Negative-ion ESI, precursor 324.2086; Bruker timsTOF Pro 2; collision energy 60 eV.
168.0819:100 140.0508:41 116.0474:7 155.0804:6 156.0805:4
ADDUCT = [M-H]-
FORMULA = C20H27N3O
FRAGMENTS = 168.0819 C12H10N-, 156.0805 C11H10N-, 140.0508 C10H6N-
SMILES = CC(C)CNC(=O)C(C)N1CC=C(c2c[nH]c3ccccc23)CC1
